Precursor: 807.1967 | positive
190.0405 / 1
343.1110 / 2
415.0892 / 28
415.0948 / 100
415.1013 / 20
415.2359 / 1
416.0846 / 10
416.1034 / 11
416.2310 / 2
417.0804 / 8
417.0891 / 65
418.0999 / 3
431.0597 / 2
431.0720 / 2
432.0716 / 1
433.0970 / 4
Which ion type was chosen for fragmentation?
[2M+Na]+
Formula:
C21H17ClN4O2
Degree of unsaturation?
15
Which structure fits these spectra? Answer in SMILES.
c1(Cl)ccc(OCC(=O)Nc2cccc(-c3nncn3C)c2)c2ccccc12
Annotated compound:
2-[(4-chloronaphthalen-1-yl)oxy]-N-[3-(4-methyl-4H-1,2,4-triazol-3-yl)phenyl]acetamide
MS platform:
Bruker timsTOF Pro 2
Energy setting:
20 eV
CCS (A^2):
269.9
